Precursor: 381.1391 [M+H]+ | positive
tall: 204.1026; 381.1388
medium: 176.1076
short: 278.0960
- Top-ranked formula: C20H20N4O2S
- What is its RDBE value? 13
- Assigned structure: CC(C)(C)C(=O)Nc1cccc(C(=O)Nc2nc(-c3ccccc3)ns2)c1
- MS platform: Bruker timsTOF Pro 2
- Which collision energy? stepped 20/40/60 eV
- CCS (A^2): 201.4
